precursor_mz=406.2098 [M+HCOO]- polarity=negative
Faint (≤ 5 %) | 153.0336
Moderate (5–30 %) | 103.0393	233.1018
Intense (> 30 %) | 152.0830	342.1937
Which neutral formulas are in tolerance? C18H27N5O3 (+0.6 ppm), C12H28N9O2P (+3.4 ppm), C16H32N3O4P (-4.0 ppm), C18H27F4N3 (-7.0 ppm); 24 CHNOPSFCl formulas within 10 ppm
Neutral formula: C18H27N5O3
MS2 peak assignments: 342.1937 C18H24N5O2-, 152.0830 C7H10N3O-
Structure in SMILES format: CC(C)n1cc(C(=O)NCC23CC(C(N)=O)(C2)C2(CCNCC2)O3)cn1
Instrument: Bruker timsTOF Pro 2
Collision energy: 40 eV
CCS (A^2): 200.7
